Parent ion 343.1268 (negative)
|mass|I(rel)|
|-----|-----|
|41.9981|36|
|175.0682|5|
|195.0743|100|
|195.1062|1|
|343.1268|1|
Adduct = [M-H]-
Neutral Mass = 344.1348
Formula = C16H19F3N2O3
Fragments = 41.9981 CNO-
Smiles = O=C(O)C(CNC(=O)N1CCC(C(F)(F)F)CC1)c1ccccc1
Instrument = Orbitrap ID-X
Collision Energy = 20% (normalized)
